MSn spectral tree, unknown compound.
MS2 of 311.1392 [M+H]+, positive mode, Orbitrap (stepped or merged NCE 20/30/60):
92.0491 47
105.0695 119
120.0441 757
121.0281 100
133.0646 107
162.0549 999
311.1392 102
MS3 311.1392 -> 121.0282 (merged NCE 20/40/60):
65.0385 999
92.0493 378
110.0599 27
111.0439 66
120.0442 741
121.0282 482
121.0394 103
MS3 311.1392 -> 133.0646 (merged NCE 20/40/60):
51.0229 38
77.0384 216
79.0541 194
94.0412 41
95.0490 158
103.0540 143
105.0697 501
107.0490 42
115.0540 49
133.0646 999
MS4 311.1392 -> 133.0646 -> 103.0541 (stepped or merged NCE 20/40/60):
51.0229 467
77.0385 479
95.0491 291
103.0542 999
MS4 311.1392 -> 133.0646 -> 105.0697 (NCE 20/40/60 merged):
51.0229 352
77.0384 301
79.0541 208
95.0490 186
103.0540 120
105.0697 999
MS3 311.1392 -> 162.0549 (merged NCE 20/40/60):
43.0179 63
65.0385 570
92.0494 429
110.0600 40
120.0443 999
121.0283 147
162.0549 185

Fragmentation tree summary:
C18H19N2O3+ -(C9H10N2O2)-> C9H9O+ -(CH2O)-> C8H7+
C18H19N2O3+ -(C9H10N2O2)-> C9H9O+ -(CO)-> C8H9+
C18H19N2O3+ -(C9H11NO)-> C9H8NO2+
Which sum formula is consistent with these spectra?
C18H18N2O3
Predicted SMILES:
CC(=O)Nc1ccc(C(=O)NCC2COc3ccccc32)cc1
